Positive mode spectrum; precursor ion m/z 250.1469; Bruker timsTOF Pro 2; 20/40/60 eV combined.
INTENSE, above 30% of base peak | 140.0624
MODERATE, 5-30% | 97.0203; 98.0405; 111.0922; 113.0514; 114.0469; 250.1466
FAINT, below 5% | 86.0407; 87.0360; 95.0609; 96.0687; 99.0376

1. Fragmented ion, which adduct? [M+H]+
2. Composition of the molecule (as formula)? C12H16FN5
3. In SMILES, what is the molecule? CC(C)c1nccn1CCNc1ncc(F)cn1
4. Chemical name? 5-fluoro-N-{2-[2-(propan-2-yl)-1H-imidazol-1-yl]ethyl}pyrimidin-2-amine
